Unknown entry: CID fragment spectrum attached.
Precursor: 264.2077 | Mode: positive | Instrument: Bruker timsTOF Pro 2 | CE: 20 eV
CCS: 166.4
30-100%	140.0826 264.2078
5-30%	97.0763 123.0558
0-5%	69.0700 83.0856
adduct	[M+H]+
formula	C15H25N3O
smiles	c1nn(C)c(C)c1C(=O)NC(CC)C1CCCCC1
name	N-(1-cyclohexylpropyl)-1,5-dimethyl-1H-pyrazole-4-carboxamide
